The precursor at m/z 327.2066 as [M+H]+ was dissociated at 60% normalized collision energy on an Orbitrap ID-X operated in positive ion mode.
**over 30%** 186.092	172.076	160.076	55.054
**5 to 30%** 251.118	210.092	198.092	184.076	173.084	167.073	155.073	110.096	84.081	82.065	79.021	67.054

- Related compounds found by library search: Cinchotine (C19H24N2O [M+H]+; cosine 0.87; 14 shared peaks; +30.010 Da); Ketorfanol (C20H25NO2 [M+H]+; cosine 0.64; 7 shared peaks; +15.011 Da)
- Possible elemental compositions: C20H26N2O2 (-0.3 ppm), C12H28ClFN6O (-1.2 ppm), C15H27ClN6 (+2.3 ppm), C14H32Cl2N4 (-3.3 ppm); 13 CHNOPSFCl formulas within 5 ppm
- So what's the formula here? C20H26N2O2
- Major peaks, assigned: 186.092 C12H12NO+, 184.076 C12H10NO+, 172.076 C11H10NO+, 160.076 C10H10NO+, 55.054 C4H7+
- Determine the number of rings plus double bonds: 9
- npclassifier: Alkaloids / Tryptophan alkaloids
- Translate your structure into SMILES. C1C2CCN(CC2CC)C1C(O)c1ccnc2ccc(OC)cc12
- Known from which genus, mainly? Cinchona
